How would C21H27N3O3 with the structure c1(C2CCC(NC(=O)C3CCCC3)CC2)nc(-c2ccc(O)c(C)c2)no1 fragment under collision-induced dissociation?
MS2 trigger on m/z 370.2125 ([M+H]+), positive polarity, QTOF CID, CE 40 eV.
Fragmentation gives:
81.0713	12
83.0871	3
98.0978	6
114.0922	14
126.0922	100
149.0719	6
194.1546	6
257.1297	6
Collision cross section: 191.9
